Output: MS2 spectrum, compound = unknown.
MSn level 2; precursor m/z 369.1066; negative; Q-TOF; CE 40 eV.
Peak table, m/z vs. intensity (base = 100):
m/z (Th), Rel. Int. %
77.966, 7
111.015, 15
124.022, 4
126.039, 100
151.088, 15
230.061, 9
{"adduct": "[M-H]-", "neutral_mass": "370.1133", "precursor_ion": "C15H21N4O3S2-", "fragments": "230.061 C8H12N3O3S-; 151.088 C8H11N2O-; 126.039 C6H8NS-; 124.022 C6H6NS-; 111.015 C5H5NS-; 77.966 NO2S-", "formula": "C15H22N4O3S2", "rdbe": "7", "groups": "sulfonamide; pyrazole; thiazole", "name": "N-[2-(4-methyl-1,3-thiazol-2-yl)propyl]-1-(oxan-4-yl)-1H-pyrazole-4-sulfonamide", "smiles": "n1c(C)csc1C(C)CNS(=O)(=O)c1cnn(C2CCOCC2)c1"}
